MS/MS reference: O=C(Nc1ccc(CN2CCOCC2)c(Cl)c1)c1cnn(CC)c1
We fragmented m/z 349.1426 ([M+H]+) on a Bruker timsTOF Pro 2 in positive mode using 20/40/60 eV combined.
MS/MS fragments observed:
mz  I(rel)
95.0242  45
123.0558  100
262.0749  34
Ion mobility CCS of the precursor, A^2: 190.3
